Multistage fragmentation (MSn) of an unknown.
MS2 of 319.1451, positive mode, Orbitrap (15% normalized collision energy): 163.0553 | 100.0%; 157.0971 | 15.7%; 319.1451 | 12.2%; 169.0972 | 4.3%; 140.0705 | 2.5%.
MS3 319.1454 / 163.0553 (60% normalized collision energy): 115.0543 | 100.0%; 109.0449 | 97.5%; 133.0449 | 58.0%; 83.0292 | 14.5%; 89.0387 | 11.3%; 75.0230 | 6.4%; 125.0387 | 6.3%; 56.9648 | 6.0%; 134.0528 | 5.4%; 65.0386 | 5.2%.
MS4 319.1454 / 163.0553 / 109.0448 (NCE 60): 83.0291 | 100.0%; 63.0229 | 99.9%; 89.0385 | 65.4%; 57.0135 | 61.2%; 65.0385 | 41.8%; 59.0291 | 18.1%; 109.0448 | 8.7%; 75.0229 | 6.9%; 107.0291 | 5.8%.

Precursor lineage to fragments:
C17H20FN2O3+, minus C7H12N2O2 gives C10H8FO+, minus C3H2O gives C7H6F+
Q: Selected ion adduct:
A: [M+H]+
Q: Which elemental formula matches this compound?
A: C17H19FN2O3
Q: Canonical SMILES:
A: Cc1c(CNC(=O)C2CCN(C)C(=O)C2)oc2ccc(F)cc12
Q: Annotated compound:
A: N-[(5-fluoro-3-methyl-1-benzofuran-2-yl)methyl]-1-methyl-2-oxopiperidine-4-carboxamide
